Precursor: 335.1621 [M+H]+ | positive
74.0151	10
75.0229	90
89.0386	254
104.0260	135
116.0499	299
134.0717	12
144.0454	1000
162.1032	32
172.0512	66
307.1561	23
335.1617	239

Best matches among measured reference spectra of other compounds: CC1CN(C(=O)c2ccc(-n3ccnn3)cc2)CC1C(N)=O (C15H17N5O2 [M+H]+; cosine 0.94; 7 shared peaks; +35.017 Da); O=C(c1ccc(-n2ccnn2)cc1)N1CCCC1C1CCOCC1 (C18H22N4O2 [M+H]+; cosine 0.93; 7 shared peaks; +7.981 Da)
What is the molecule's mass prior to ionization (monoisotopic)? 334.1542
Formula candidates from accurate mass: C18H18N6O (+1.8 ppm), C10H19F5N6O (+2.3 ppm), C12H25F3N2O3S (+3.1 ppm); 50 CHNOPSFCl formulas within 10 ppm
Which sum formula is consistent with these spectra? C18H18N6O
MS2 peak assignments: 172.0512 C9H6N3O+; 162.1032 C9H12N3+; 144.0454 C9H6NO+; 116.0499 C8H6N+; 104.0260 C5H2N3+; 89.0386 C7H5+; 75.0229 C6H3+
rdbe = 13
Inferred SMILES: O=C(c1ccc(-n2ccnn2)cc1)N1CCCCC1c1ncccn1
Instrument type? Bruker timsTOF Pro 2
CE: 20/40/60 eV combined
CCS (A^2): 182.5
